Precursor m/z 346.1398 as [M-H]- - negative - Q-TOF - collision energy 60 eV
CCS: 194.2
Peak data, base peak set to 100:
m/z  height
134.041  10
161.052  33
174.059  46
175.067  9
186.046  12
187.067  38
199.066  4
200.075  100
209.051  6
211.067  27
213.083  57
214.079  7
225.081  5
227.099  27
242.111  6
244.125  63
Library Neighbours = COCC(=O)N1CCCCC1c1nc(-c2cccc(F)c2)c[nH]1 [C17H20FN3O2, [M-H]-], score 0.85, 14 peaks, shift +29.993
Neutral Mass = 347.1468
Candidate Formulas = C18H22FN3OS (+0.9 ppm), C9H23ClFN7O4 (-3.8 ppm), C20H20F3NO (-7.6 ppm), C11H27FN3O4PS (+7.7 ppm); 60 CHNOPSFCl formulas within 10 ppm
Formula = C18H22FN3OS
Precursor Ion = C18H21FN3OS-
Rdbe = 9
Smiles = N1(C(=O)C(C)SC)CCCCC1c1ncc(-c2cccc(F)c2)[nH]1
